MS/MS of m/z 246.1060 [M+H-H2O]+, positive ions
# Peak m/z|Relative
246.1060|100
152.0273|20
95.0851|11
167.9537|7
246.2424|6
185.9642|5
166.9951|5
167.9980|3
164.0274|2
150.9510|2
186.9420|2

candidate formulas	C13H17N3OS (+0.2 ppm), C11H19FNO3P (+2.4 ppm), C10H18FN3O2S (-4.1 ppm), C10H15F2N3O3 (+4.3 ppm); 6 CHNOPSFCl formulas within 5 ppm
formula	C13H17N3OS
groups	alcohol, thiophene, pyrimidine
smiles	OC1(CNc2ncnc3sccc23)CCCCC1
instrument	Orbitrap ID-X
collision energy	20% (normalized)
